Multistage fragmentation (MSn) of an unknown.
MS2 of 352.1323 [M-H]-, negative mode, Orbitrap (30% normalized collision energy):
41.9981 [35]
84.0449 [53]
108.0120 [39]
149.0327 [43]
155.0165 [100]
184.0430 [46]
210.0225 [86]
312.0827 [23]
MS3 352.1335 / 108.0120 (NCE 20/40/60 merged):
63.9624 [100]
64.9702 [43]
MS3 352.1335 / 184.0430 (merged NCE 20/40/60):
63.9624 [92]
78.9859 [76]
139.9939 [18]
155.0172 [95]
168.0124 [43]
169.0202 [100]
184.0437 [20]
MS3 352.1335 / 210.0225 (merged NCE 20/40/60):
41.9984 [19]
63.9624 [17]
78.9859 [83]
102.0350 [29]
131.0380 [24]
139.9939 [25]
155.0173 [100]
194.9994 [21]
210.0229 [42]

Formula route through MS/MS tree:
C16H22N3O4S-, minus C8H12N2O2 gives C8H10NO2S-
C16H22N3O4S-, minus C7H14N2O gives C9H8NO3S-
What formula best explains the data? C16H23N3O4S
Elucidated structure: CC(CN1CCCC1=O)NC(=O)NCc1ccc(S(C)(=O)=O)cc1
What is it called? 1-[(4-methanesulfonylphenyl)methyl]-3-[1-(2-oxopyrrolidin-1-yl)propan-2-yl]urea
